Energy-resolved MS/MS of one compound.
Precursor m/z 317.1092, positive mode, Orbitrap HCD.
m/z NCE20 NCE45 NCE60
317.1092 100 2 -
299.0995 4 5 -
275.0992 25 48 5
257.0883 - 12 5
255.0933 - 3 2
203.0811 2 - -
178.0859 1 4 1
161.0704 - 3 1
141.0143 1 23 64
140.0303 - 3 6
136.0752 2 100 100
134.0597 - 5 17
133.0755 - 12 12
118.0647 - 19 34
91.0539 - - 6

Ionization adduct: [M+H]+
What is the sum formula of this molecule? C17H14F2N2O2
Putative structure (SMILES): c1(F)cccc(F)c1C(=O)Nc1ccc2c(c1)N(C(C)=O)CC2
